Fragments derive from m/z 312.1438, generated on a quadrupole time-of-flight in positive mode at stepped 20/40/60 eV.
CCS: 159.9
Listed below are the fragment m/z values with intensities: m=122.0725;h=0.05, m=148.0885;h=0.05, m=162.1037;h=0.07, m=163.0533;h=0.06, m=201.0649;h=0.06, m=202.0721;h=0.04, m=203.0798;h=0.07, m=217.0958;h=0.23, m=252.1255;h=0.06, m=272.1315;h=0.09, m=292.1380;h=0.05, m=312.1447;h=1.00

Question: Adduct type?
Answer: [M+H]+
Question: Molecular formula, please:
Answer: C14H16F3N5
Question: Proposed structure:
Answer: Cn1cc(C(F)(F)F)nc1C1CCCN(c2ncccn2)C1
Question: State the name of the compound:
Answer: 2-{3-[1-methyl-4-(trifluoromethyl)-1H-imidazol-2-yl]piperidin-1-yl}pyrimidine
